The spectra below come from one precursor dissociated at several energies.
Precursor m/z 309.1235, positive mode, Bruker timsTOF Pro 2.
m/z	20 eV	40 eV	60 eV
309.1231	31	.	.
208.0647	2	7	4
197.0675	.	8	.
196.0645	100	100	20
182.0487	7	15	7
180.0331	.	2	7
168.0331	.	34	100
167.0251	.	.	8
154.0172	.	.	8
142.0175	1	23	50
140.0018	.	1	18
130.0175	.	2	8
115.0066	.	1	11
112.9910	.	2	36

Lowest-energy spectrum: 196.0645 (C9H11ClN3+) on top. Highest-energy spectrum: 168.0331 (C7H7ClN3+) on top.
Question: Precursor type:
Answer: [M+H]+
Question: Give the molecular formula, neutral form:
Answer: C13H17ClN6O
Question: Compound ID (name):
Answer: 5-chloro-2-{2-[3-(methoxymethyl)-1H-1,2,4-triazol-5-yl]piperidin-1-yl}pyrimidine
Question: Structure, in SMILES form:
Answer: COCc1n[nH]c(C2CCCCN2c2ncc(Cl)cn2)n1
